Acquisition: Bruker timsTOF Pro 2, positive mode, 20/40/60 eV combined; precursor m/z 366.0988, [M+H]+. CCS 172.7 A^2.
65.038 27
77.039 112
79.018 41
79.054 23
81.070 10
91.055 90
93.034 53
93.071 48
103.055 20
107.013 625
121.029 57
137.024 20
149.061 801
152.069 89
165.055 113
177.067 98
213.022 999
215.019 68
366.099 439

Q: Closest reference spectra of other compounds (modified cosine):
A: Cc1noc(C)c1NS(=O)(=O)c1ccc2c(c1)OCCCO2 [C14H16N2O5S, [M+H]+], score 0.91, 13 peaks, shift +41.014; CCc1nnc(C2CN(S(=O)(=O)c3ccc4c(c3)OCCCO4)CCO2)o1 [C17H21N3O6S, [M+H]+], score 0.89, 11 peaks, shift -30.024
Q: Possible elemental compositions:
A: C15H18F3NO4S (+1.8 ppm), C19H16N3O3P (-3.8 ppm), C15H21F2NO3S2 (-4.3 ppm), C19H21Cl2NO2 (-9.3 ppm); 114 CHNOPSFCl formulas within 10 ppm
Q: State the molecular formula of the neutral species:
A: C15H18F3NO4S
Q: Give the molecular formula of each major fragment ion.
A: 213.022 C9H9O4S+; 152.069 C6H9F3N+; 79.018 C5H3O+; 77.039 C6H5+
Q: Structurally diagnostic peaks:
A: 77.039 = phenyl
Q: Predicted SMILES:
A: O=S(=O)(c1ccc2c(c1)OCCCO2)N1CCCC(C(F)(F)F)C1
